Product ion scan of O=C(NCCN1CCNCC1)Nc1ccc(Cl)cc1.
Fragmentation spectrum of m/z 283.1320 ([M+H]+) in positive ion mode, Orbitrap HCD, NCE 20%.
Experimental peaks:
87.092 2
98.096 2
113.107 14
130.134 100
156.113 17
197.048 77
283.133 84
